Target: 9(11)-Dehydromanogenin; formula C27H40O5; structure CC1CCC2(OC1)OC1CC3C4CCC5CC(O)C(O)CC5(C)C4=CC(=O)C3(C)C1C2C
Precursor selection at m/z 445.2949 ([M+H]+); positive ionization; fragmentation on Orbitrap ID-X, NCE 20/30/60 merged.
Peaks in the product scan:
Abundant: 69.0696 331.2270 427.2851 445.2959
Less abundant: 95.0855 203.1431 295.2057 313.2184
